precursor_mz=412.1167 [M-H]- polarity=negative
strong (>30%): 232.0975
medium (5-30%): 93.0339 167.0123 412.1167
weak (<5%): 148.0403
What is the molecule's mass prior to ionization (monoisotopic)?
413.1255
Formula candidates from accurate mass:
C14H27ClF3NO5S (-2.6 ppm), C20H20ClN5O3 (-3.6 ppm), C20H19N3O7 (+4.1 ppm), C14H25Cl2F4N3O2 (-4.9 ppm); 85 CHNOPSFCl formulas within 5 ppm
Based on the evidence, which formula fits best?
C20H20ClN5O3
Identify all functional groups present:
amide; benzene ring; pyridine; piperidine; aryl chloride
What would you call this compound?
N-[(2H-1,3-BENZODIOXOL-5-YL)METHYL]-1-{8-CHLORO-[1,2,4]TRIAZOLO[4,3-A]PYRIDIN-3-YL}PIPERIDINE-3-CARBOXAMIDE
In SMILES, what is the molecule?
O=C(NCc1ccc2c(c1)OCO2)C1CCCN(c2nnc3c(Cl)cccn23)C1
Instrument:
Orbitrap ID-X
CE:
merged NCE 20/30/60
